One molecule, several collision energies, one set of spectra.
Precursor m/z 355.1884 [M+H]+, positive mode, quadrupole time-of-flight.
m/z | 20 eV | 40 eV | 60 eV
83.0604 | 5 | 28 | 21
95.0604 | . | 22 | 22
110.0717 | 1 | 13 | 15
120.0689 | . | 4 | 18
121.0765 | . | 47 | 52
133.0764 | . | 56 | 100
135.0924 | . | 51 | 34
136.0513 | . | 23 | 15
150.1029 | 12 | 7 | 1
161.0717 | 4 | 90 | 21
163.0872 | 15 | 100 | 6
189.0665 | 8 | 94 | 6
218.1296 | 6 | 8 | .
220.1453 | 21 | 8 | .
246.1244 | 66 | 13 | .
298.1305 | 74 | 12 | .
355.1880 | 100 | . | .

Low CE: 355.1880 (C18H23N6O2+) most intense. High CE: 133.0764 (C8H9N2+) most intense.
{"fragments": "298.1305 C15H16N5O2+; 246.1244 C13H16N3O2+; 220.1453 C12H18N3O+; 189.0665 C10H9N2O2+; 163.0872 C9H11N2O+; 161.0717 C9H9N2O+; 150.1029 C8H12N3+; 136.0513 C6H6N3O+", "formula": "C18H22N6O2", "smiles": "Cc1ncc(NC(=O)C2CCC(=O)N(C3CC3)C2c2nccn2C)cn1", "name": "(2S,3S)-1-cyclopropyl-2-(1-methyl-1H-imidazol-2-yl)-N-(2-methylpyrimidin-5-yl)-6-oxopiperidine-3-carboxamide"}
